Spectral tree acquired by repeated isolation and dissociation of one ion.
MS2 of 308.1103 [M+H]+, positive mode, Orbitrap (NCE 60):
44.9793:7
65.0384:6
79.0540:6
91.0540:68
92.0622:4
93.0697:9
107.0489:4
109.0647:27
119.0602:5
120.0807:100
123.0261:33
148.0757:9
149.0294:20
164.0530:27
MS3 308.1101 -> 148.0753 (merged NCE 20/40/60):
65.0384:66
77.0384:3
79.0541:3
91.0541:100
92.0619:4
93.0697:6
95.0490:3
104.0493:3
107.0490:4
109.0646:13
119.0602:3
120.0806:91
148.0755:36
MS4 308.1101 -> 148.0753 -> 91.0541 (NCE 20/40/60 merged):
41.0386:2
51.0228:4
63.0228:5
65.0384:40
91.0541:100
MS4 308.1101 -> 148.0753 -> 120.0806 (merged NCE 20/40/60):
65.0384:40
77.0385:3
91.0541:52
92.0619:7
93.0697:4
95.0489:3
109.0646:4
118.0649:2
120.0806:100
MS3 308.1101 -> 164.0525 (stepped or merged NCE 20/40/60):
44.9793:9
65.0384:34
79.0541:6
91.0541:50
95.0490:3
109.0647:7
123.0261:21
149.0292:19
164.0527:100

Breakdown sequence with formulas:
C19H18NOS+ -(C10H8O)-> C9H10NS+
Question: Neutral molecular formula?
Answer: C19H17NOS
Question: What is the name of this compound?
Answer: tolnaftate
Question: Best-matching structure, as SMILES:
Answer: Cc1cccc(N(C)C(=S)Oc2ccc3ccccc3c2)c1
